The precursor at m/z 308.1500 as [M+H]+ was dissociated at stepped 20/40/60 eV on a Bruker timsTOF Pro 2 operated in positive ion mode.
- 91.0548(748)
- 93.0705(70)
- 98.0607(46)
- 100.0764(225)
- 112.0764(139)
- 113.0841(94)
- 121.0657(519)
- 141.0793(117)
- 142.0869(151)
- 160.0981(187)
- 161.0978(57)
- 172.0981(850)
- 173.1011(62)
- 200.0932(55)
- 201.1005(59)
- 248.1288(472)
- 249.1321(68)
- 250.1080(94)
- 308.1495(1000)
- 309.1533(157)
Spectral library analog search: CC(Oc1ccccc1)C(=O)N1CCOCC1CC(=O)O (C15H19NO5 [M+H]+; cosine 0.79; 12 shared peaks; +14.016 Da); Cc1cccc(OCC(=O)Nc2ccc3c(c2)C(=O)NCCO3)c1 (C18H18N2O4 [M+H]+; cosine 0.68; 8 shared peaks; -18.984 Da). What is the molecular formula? C16H21NO5. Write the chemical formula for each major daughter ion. 172.0981 C8H14NO3+, 121.0657 C8H9O+, 91.0548 C7H7+. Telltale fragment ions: 100.0764 = methylene-morpholinium. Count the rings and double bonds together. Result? 7. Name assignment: methyl (2R,6R)-6-methyl-4-[2-(2-methylphenoxy)acetyl]morpholine-2-carboxylate. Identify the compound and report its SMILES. COC(=O)C1CN(C(=O)COc2ccccc2C)CC(C)O1.
